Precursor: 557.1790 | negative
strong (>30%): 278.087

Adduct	[2M-H]-
Formula	C14H17NO3S
Fragments	278.087 C14H16NO3S-
Instrument	Bruker timsTOF Pro 2
Collision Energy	20 eV
Ccs	223.8
